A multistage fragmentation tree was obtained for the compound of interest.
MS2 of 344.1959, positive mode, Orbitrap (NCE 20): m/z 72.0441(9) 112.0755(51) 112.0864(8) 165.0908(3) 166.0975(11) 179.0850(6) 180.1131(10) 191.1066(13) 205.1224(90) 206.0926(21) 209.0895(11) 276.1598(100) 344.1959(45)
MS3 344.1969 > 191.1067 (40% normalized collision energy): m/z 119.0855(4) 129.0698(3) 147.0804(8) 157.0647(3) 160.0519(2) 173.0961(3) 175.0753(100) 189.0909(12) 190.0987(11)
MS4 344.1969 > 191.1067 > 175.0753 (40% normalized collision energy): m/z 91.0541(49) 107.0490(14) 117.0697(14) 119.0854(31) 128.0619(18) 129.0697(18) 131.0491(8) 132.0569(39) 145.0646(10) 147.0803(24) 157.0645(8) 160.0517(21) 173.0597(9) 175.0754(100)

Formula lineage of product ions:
C19H26N3O3+ -(C7H11N3O)-> C12H15O2+ -(CH4)-> C11H11O2+
Ionized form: [M+H]+
Which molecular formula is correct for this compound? C19H25N3O3
Putative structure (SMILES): c1ccnn1CCNC(=O)C1(C)CCc2c(C)c(O)c(C)c(C)c2O1
